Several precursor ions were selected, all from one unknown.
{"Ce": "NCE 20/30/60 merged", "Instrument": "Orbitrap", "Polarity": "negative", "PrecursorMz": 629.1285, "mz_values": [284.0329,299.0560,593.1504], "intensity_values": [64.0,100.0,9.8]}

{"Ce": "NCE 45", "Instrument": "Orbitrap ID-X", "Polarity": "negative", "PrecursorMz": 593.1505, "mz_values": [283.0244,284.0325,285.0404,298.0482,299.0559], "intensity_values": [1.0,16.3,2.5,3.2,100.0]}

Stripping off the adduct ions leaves 594.1591 from 629.1285 as [M+Cl]-; 594.1578 from 593.1505 as [M-H]-.
Q: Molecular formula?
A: C27H30O15
Q: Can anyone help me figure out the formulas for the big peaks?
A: from the [M+Cl]- precursor, 593.1504 C27H29O15-, 299.0560 C16H11O6-, 284.0329 C15H8O6-
Q: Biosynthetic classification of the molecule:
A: Shikimates and Phenylpropanoids > Flavonoids > Flavones
Q: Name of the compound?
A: 3'-Methoxyapiin
Q: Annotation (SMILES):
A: COc1cc(-c2cc(=O)c3c(O)cc(OC4OC(CO)C(O)C(O)C4OC4OCC(O)(CO)C4O)cc3o2)ccc1O
